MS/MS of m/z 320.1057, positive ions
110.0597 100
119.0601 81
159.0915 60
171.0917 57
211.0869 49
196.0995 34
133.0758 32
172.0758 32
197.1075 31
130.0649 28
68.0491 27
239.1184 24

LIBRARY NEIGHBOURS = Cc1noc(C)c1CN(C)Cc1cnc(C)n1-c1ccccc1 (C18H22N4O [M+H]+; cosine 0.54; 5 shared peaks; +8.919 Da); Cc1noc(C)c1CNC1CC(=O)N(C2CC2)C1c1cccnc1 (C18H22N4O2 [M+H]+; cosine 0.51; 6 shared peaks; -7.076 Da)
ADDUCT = [M+H]+
NEUTRAL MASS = 319.0991
CANDIDATE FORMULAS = C10H24Cl2N3O2P (+0.3 ppm), C13H19F2N3S2 (-1.3 ppm), C15H17N3O3S (-2.0 ppm), C16H18NO4P (+3.4 ppm), C15H15ClFN5 (-4.9 ppm); 31 CHNOPSFCl formulas within 5 ppm
FORMULA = C15H17N3O3S
PRECURSOR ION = C15H18N3O3S+
FRAGMENTS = 239.1184 C15H15N2O+; 211.0869 C13H11N2O+; 171.0917 C11H11N2+; 159.0915 C10H11N2+; 130.0649 C9H8N+; 110.0597 C6H8NO+; 68.0491 C4H6N+
SMILES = Cc1noc(C)c1CN1c2ccccc2N(C2CC2)S1(=O)=O
INSTRUMENT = Orbitrap ID-X
COLLISION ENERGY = 30% (normalized)
